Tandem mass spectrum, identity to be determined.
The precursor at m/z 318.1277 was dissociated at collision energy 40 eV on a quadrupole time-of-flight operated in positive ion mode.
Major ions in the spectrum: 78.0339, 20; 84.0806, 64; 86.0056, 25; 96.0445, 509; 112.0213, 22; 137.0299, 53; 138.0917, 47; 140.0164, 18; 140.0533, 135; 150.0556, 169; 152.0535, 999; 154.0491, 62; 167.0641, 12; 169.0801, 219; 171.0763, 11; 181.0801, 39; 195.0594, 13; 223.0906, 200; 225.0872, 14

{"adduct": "[M+H]+", "formula": "C16H19N3O2S", "smiles": "O=C(CCn1ccccc1=O)N1CCCC(c2nccs2)C1"}
